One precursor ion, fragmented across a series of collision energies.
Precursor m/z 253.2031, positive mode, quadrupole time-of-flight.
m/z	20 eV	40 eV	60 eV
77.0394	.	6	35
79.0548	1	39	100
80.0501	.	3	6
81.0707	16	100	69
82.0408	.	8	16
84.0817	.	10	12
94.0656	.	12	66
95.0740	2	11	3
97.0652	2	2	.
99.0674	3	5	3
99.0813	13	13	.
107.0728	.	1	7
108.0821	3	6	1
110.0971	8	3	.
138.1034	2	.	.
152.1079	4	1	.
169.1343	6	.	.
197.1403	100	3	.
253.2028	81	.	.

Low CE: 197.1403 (C9H17N4O+) most intense. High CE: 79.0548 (C6H7+) most intense.
Adduct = [M+H]+
Fragments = 197.1403 C9H17N4O+; 99.0813 C6H11O+; 95.0740 C6H9N+; 94.0656 C6H8N+; 84.0817 C5H10N+; 82.0408 C3H4N3+; 81.0707 C6H9+; 79.0548 C6H7+
Formula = C13H24N4O
Name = N-[(1-tert-butyl-1H-1,2,3-triazol-4-yl)methyl]oxepan-4-amine
Smiles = CC(C)(C)n1cc(CNC2CCCOCC2)nn1
